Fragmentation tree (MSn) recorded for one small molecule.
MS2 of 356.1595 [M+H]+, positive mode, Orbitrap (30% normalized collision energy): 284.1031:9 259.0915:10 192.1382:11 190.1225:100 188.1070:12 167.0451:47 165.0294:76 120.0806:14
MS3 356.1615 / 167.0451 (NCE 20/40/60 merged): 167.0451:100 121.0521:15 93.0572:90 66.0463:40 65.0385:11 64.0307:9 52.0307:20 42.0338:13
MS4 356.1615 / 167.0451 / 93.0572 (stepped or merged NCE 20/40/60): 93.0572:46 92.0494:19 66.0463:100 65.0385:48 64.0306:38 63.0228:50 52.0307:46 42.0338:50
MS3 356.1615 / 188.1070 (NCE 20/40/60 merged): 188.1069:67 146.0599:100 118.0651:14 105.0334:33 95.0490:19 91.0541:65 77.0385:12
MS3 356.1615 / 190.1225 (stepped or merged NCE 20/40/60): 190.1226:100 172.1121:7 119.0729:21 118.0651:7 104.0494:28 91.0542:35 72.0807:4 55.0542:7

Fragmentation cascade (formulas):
C19H22N3O4+, minus C12H15NO gives C7H7N2O3+, minus CNO3 gives C6H7N+
C19H22N3O4+, minus C7H8N2O3 gives C12H14NO+
C19H22N3O4+, minus C7H6N2O3 gives C12H16NO+
- Which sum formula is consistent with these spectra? C19H21N3O4
- Structure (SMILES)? Cc1ncc([N+](=O)[O-])cc1C(=O)N1CC(c2ccccc2)OCC1(C)C
